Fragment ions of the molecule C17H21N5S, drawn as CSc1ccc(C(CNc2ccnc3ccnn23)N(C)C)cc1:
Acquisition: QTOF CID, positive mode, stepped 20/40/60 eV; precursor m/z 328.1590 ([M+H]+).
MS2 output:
102.0469	58
134.0191	128	C8H6S+
149.0427	70	C9H9S+
154.0660	169
175.0456	118	C10H9NS+
190.0695	124	C11H12NS+
194.1003	107	C11H16NS+
235.0980	275	C14H11N4+
283.1015	999	C15H15N4S+
285.0999	76
Collision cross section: 179.7
